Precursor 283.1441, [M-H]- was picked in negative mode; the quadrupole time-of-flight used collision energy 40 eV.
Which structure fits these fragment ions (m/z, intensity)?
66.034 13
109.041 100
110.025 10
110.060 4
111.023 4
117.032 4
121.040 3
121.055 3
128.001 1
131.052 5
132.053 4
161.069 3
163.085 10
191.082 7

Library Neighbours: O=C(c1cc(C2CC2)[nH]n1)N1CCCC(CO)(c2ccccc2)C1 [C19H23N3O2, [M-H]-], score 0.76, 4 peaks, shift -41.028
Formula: C17H20N2O2
Fragments: 191.082 C10H11N2O2-, 121.040 C6H5N2O-, 110.060 C6H8NO-, 109.041 C5H5N2O-, 66.034 C4H4N-
Neutral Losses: C7H8 (toluene) to 191.082
Smiles: O=C(c1ccc[nH]1)N1CCCC1(CO)Cc1ccccc1
Name: [2-benzyl-1-(1H-pyrrole-2-carbonyl)pyrrolidin-2-yl]methanol
